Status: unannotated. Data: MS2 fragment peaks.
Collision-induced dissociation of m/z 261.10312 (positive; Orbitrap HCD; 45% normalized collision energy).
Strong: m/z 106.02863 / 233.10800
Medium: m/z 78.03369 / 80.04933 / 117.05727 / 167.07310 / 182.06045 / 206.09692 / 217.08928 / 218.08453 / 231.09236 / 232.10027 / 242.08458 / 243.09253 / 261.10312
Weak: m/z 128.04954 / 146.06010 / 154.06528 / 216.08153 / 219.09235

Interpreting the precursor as [M+H]+ gives M = 261.10312 - 1.0073, i.e. 260.0958 Da.
Q: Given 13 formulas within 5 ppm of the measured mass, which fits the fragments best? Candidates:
C6H17FN4O4S +1.5 ppm, 62%
C17H12N2O +3.4 ppm, 100%
C9H13F5N2O +4.0 ppm, 63%
C7H10F2N8O +4.9 ppm, 100%
Rather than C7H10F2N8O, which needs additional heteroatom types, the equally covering C17H12N2O is selected (+3.4 ppm, RDBE 13).
Diagnostic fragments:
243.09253 C17H11N2+, loss of water (H2O)
233.10800 C16H13N2+, loss of carbon monoxide (CO)
232.10027 C16H12N2+, loss of CHO
106.02863 C6H4NO+, loss of C11H9N
78.03369 C5H4N+, loss of C12H9NO
Assigned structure c1cc2ccccc2nc1C=CC(=O)c1ccncc1; molecular formula C17H12N2O.
Stereochemistry: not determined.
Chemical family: Quinolines and derivatives
